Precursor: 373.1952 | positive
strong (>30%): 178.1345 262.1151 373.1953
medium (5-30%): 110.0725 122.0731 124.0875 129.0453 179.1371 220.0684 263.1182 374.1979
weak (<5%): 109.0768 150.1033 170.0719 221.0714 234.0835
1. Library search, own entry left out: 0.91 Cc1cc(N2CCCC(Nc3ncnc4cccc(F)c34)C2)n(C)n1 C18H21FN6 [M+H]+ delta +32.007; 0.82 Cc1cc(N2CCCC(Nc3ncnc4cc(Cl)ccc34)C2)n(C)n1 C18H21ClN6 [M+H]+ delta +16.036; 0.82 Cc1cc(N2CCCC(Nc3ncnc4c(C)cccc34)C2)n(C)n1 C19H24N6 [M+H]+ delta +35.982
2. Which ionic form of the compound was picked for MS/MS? [M+H]+
3. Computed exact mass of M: 372.1874
4. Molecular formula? C19H22F2N6
5. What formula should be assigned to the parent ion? C19H23F2N6+
6. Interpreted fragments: 262.1151 C14H14F2N3+, 220.0684 C11H8F2N3+, 178.1345 C10H16N3+, 150.1033 C8H12N3+, 129.0453 C8H5N2+, 124.0875 C6H10N3+, 122.0731 C6H8N3+, 110.0725 C5H8N3+
7. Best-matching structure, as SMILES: Cc1cc(N2CCCC(Nc3nc(C(F)F)nc4ccccc34)C2)n(C)n1
8. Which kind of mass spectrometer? Bruker timsTOF Pro 2
9. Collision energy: 20/40/60 eV combined
10. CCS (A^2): 184.7
